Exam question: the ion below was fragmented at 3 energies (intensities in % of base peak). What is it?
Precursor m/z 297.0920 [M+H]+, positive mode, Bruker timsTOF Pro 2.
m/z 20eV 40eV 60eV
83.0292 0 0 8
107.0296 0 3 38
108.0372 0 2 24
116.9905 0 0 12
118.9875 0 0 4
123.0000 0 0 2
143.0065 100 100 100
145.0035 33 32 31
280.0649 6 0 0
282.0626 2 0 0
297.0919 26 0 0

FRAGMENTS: 143.0065 C7H5ClF+; 108.0372 C7H5F+; 107.0296 C7H4F+
FORMULA: C13H14ClFN4O
NAME: 1-[(4-chloro-2-fluorophenyl)methyl]-5-propyl-1H-1,2,4-triazole-3-carboxamide
SMILES: CCCc1nc(C(N)=O)nn1Cc1ccc(Cl)cc1F
